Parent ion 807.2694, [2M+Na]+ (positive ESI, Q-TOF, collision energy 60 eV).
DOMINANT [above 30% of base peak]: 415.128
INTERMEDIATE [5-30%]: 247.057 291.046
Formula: C19H24N2O5S
